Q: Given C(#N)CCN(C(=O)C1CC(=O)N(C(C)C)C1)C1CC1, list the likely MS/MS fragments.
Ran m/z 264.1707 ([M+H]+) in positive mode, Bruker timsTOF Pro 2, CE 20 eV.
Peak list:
#M/Z|height|Annotation
264.172|999|C14H22N3O2+
222.124|460|C11H16N3O2+
193.098|836|C10H13N2O2+
165.102|21|C9H13N2O+
154.088|43|C8H12NO2+
126.091|38|C7H12NO+
112.039|33|C5H6NO2+
111.092|192|C6H11N2+
84.044|98|C4H6NO+
72.081|795|C4H10N+
